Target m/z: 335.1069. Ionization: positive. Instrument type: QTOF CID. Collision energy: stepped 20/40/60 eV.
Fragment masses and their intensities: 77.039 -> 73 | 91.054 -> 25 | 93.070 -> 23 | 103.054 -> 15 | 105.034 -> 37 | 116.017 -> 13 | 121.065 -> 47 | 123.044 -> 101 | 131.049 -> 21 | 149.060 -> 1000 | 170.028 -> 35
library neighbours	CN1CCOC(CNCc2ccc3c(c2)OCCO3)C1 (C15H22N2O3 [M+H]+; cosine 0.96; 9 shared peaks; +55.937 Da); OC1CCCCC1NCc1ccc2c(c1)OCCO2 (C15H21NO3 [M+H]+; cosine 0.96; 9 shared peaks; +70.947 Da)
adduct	[M+H]+
candidate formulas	C14H23O5PS (-2.3 ppm), C16H18N2O4S (+2.7 ppm), C11H18F4N2O3S (+6.6 ppm), C13H19F5O2S (-8.9 ppm); 90 CHNOPSFCl formulas within 10 ppm
formula	C16H18N2O4S
precursor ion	C16H19N2O4S+
fragments	149.060 C9H9O2+; 123.044 C7H7O2+; 77.039 C6H5+
diagnostic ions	91.054 = benzyl/tropylium; 77.039 = phenyl
smiles	c12cc(CNC(=O)CCn3c(C)csc3=O)ccc1OCCO2
name	N-[(2,3-dihydro-1,4-benzodioxin-6-yl)methyl]-3-(4-methyl-2-oxo-2,3-dihydro-1,3-thiazol-3-yl)propanamide
